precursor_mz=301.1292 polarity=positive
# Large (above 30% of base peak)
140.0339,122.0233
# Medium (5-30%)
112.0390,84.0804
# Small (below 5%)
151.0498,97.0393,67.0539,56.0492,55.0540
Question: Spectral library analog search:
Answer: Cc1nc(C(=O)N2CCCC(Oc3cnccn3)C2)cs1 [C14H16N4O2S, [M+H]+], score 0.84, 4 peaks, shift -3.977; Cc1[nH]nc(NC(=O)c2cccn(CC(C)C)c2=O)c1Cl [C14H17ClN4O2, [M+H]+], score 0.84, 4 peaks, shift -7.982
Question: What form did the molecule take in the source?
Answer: [M+H]+
Question: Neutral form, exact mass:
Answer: 300.1222
Question: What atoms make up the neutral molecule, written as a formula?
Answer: C15H16N4O3
Question: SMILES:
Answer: O=C(c1ccc[nH]c1=O)N1CCC(Oc2cnccn2)CC1
Question: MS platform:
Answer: Orbitrap ID-X
Question: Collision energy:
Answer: NCE 60%
